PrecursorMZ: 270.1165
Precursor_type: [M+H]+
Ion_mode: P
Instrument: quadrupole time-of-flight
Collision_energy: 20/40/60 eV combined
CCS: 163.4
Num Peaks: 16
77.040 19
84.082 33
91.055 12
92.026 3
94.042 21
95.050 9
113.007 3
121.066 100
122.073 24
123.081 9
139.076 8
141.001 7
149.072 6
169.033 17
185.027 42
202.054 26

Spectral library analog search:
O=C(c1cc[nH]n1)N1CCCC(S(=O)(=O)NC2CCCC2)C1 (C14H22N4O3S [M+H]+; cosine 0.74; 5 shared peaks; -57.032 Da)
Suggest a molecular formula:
C13H19NO3S
What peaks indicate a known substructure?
77.040 = phenyl
Can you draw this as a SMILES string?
CCOc1cccc(S(=O)(=O)NC2CC2CC)c1
What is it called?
3-ethoxy-N-[(1R,2R)-2-ethylcyclopropyl]benzene-1-sulfonamide
